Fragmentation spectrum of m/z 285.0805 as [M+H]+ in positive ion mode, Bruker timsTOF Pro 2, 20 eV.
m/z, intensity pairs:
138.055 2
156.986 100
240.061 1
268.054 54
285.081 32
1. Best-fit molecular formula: C13H14ClFN2O2
2. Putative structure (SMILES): C1(C(N)=O)CN(C(=O)c2ccc(Cl)cc2F)CC1C
3. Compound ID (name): (3S,4S)-1-(4-chloro-2-fluorobenzoyl)-4-methylpyrrolidine-3-carboxamide
